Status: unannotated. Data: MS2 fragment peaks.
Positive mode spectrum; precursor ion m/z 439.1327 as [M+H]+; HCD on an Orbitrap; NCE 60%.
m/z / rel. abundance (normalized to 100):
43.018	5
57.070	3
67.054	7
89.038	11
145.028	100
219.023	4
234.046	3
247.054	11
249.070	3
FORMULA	C23H22N2O5S
GROUPS	amide, methoxy, benzene ring, furan, thiazole
SMILES	O1CCCC1CN(C(=O)c1cc2ccccc2o1)c1nc2c(OC)ccc(OC)c2s1
